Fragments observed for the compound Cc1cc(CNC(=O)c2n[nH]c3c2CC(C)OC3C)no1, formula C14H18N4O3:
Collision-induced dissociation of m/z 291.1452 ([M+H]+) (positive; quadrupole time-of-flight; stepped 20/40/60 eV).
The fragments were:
S [>30%] at m/z 179.082 135.056.
M [5-30%] at m/z 273.135 291.145 67.018 161.071 77.038 255.124.
W [<5%] at m/z 208.109 80.049 96.044.
CCS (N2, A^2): 168.3
